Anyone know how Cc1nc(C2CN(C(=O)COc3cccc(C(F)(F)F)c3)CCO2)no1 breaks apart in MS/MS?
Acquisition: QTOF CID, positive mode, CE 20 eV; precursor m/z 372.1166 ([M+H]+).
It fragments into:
> 86.060=4% = C4H8NO+
> 127.064=4% = C6H9NO2+
> 128.082=6% = C5H10N3O+
> 140.082=4% = C6H10N3O+
> 170.093=6% = C7H12N3O2+
> 182.093=12%
> 260.090=7% = C12H13F3NO2+
> 288.084=33% = C13H13F3NO3+
> 302.111=10% = C13H15F3N3O2+
> 330.106=100% = C14H15F3N3O3+
> 344.122=4% = C15H17F3N3O3+
> 372.117=65% = C16H17F3N3O4+
CCS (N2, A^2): 179.6
